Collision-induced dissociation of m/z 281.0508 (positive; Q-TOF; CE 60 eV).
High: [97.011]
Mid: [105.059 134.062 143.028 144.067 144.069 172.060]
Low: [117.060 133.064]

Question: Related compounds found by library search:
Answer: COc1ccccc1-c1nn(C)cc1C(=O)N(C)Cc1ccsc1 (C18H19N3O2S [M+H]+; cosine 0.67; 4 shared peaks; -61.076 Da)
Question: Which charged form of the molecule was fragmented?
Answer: [M+H]+
Question: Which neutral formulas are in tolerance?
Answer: C13H13ClN2OS (-0.7 ppm), C5H15Cl2FN6S (-1.7 ppm), C9H16Cl2F2O3 (-3.3 ppm); 50 CHNOPSFCl formulas within 10 ppm
Question: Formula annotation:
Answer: C13H13ClN2OS
Question: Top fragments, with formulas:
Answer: 144.067 C9H8N2+, 105.059 C7H7N+, 97.011 C5H5S+
Question: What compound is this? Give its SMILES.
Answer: O=C(CNCc1cccs1)Nc1cccc(Cl)c1
